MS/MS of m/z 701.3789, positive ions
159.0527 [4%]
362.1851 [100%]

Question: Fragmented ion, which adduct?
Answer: [2M+Na]+
Question: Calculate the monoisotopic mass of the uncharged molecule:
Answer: 339.1947
Question: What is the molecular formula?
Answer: C20H25N3O2
Question: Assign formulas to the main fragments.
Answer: 159.0527 C7H8N2NaO+
Question: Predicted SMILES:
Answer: N#CC1(CNC(=O)N2CC(c3ccccc3)C3COCCC32)CCC1
Question: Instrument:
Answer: Bruker timsTOF Pro 2
Question: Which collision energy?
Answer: 60 eV
Question: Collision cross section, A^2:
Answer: 268.5
